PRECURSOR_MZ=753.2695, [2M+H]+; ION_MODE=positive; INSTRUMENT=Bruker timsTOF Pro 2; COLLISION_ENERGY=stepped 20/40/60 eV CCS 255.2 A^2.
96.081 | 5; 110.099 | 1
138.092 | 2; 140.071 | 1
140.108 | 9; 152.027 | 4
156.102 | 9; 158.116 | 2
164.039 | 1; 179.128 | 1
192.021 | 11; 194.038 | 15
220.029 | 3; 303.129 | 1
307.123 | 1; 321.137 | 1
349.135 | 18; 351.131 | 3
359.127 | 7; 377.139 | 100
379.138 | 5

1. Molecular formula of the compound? C18H21ClN4O3
2. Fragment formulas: 359.127 C18H20ClN4O2+; 156.102 C8H14NO2+; 140.108 C8H14NO+; 96.081 C6H10N+
3. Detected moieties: carboxylic acid; amide; benzene ring; piperidine; aryl chloride
4. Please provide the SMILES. Cc1c(C(=O)N2CCCC(CCC(=O)O)C2)nnn1-c1ccccc1Cl
